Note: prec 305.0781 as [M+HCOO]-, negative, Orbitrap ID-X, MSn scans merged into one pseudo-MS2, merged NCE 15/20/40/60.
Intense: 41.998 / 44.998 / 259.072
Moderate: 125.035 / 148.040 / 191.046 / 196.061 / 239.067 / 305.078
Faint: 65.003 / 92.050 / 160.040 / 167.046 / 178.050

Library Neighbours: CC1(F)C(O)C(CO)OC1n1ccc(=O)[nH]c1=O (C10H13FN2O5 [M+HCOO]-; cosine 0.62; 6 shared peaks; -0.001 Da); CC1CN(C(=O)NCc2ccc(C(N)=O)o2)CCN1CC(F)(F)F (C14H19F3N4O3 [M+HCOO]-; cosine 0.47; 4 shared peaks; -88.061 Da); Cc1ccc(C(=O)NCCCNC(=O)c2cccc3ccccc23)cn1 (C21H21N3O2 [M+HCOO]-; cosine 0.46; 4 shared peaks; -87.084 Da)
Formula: C10H13FN2O5
Diagnostic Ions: 41.998 = cyanate
Class: Pyrimidine nucleosides / Pyrimidine 2-deoxyribonucleosides
Name: Clevudine
Smiles: Cc1cn(C2OC(CO)C(O)C2F)c(=O)[nH]c1=O
